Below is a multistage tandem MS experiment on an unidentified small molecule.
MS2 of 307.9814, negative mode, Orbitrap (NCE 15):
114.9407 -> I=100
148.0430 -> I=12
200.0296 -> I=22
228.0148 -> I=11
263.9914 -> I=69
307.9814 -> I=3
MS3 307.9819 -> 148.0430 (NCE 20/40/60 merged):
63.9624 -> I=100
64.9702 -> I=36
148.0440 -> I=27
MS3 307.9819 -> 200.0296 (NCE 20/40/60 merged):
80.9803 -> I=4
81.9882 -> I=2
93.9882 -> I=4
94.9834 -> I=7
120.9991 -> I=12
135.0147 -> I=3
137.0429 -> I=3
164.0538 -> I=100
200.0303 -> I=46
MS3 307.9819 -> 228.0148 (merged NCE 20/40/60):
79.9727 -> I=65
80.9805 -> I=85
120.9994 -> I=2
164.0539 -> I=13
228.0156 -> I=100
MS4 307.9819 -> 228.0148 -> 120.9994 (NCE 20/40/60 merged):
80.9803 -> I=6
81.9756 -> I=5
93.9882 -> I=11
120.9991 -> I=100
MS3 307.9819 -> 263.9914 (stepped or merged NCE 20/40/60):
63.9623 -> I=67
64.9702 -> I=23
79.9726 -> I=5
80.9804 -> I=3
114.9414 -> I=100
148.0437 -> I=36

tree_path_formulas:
C10H11ClNO4S2- -(C5HClO2S)-> C5H10NO2S-
C10H11ClNO4S2- -(CHClO2)-> C9H10NO2S2-
C10H11ClNO4S2- -(CO2)-> C9H11ClNO2S2-
Adduct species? [M-H]-
What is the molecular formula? C10H12ClNO4S2
Assigned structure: O=C(O)c1cc(S(=O)(=O)N2CCCCC2)sc1Cl
